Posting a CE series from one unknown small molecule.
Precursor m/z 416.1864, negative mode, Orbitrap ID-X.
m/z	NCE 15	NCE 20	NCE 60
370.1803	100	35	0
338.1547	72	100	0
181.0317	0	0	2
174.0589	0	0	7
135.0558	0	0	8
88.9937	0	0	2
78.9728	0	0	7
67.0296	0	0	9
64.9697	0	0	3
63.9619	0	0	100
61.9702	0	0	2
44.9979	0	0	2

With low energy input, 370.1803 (C17H28N3O4S-) is the prominent product ion; with high energy input, 63.9619 (O2S-) is.
1. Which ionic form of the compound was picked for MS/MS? [M+HCOO]-
2. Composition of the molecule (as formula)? C17H29N3O4S
3. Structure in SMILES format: COC1(CS(=O)(=O)NC2CC(Cn3cccn3)CC2O)CCCCC1
